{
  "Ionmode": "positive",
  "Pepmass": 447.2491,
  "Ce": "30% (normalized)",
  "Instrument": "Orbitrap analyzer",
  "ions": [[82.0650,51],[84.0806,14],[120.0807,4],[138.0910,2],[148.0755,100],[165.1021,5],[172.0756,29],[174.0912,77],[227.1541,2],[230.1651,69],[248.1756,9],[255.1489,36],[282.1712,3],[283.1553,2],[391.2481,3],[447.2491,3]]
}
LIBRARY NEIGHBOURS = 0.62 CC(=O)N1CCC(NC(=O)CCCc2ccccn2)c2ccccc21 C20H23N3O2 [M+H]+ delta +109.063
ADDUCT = [M+H]+
FORMULA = C25H30N6O2
FRAGMENTS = 230.1651 C14H20N3+; 174.0912 C11H12NO+; 172.0756 C11H10NO+; 148.0755 C9H10NO+; 82.0650 C5H8N+
SMILES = Cc1ccc(-n2cc(C(=O)N3CCC(NC(=O)c4cccc(N(C)C)c4)CC3)nn2)cc1C
